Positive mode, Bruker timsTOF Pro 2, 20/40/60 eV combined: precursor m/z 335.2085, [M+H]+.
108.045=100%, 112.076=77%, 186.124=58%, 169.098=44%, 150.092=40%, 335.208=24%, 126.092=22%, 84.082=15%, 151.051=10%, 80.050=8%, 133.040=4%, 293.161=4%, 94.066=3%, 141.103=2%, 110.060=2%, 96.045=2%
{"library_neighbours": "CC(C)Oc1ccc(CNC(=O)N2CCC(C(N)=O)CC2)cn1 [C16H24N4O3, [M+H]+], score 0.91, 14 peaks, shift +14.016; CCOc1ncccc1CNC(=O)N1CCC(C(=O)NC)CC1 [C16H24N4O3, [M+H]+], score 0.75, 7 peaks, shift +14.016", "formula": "C17H26N4O3", "precursor_ion": "C17H27N4O3+", "fragments": "186.124 C8H16N3O2+; 169.098 C8H13N2O2+; 150.092 C9H12NO+; 112.076 C6H10NO+; 108.045 C6H6NO+", "smiles": "CNC(=O)C1CCN(C(=O)NCc2ccc(OC(C)C)nc2)CC1", "name": "N4-methyl-N1-{[6-(propan-2-yloxy)pyridin-3-yl]methyl}piperidine-1,4-dicarboxamide"}
